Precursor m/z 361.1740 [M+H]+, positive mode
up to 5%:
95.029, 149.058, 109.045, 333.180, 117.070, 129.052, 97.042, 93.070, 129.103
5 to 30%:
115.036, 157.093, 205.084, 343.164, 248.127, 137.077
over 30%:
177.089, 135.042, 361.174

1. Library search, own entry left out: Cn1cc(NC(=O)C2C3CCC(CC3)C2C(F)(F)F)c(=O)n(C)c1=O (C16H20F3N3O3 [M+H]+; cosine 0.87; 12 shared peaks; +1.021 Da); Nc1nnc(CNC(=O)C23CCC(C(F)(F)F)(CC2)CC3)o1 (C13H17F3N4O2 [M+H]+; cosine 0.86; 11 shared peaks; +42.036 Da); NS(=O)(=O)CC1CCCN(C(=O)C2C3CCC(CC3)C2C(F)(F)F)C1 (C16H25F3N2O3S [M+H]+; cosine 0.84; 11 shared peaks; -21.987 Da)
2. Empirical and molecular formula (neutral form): C17H23F3N2O3
3. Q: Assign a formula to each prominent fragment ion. 177.089 C9H12F3+; 135.042 C6H6F3+; 115.036 C6H5F2+
4. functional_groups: amide, imide, trifluoromethyl
5. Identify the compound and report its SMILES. CC(C)N1C(=O)CC(NC(=O)C2C3CCC(CC3)C2C(F)(F)F)C1=O
6. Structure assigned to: rac-(2R,3R)-N-[2,5-dioxo-1-(propan-2-yl)pyrrolidin-3-yl]-3-(trifluoromethyl)bicyclo[2.2.2]octane-2-carboxamide
7. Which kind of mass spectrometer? Bruker timsTOF Pro 2
8. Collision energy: 20/40/60 eV combined
9. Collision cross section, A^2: 182.4
